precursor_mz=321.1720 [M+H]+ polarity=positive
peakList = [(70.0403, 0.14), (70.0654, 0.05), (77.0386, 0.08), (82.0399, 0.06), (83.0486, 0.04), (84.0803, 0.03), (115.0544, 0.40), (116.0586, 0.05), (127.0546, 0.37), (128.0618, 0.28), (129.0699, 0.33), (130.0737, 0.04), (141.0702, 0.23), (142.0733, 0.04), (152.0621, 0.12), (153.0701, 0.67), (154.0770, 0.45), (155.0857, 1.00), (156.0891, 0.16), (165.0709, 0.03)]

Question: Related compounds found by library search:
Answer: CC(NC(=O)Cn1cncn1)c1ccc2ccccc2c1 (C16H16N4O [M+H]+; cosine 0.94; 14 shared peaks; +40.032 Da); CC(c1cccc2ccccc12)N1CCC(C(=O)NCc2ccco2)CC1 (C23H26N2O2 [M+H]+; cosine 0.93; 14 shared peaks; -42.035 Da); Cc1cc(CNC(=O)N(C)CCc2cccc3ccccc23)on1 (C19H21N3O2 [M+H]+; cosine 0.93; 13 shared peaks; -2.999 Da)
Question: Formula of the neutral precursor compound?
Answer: C19H20N4O
Question: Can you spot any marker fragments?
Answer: 77.0386 = phenyl
Question: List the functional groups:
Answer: amide; benzene ring
Question: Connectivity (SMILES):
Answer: CC(c1ccc2ccccc2c1)N(C(=O)Cn1cncn1)C1CC1
Question: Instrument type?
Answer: Bruker timsTOF Pro 2
Question: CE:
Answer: 60 eV
Question: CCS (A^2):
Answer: 180.1
